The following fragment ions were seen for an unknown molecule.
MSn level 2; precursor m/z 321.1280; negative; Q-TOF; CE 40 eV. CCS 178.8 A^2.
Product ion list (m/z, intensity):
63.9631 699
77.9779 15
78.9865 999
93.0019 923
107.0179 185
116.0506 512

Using [M-H]-, the arithmetic 321.1280 + 1.0073 gives 322.1353 Da for M.
Q: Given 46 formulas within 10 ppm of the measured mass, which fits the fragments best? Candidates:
C16H22N2O3S +0.5 ppm, 100%
C10H23N6O2PS +3.7 ppm, 100%
C14H27O4PS -4.6 ppm, 85%
C15H27ClO3S -5.2 ppm, 85%
C9H19FN8O2S +5.3 ppm, 100%
Fragment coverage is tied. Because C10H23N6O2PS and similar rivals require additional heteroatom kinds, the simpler C16H22N2O3S is chosen (+0.5 ppm; RDBE 7).
Breaking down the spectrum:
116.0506 C8H6N-, loss of C8H15NO3S
107.0179 C3H7O2S-, loss of C13H14N2O
93.0019 C2H5O2S-, loss of C14H16N2O
78.9865 CH3O2S-, loss of C15H18N2O
63.9631 O2S-, loss of C16H21N2O
Product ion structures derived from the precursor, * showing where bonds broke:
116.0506 *n1ccc2ccccc21
107.0179 *CS(=O)(=O)CC
93.0019 *S(=O)(=O)CC
Our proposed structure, CCS(=O)(=O)CC(C)NC(=O)CCn1ccc2ccccc21, matches the formula C16H22N2O3S.
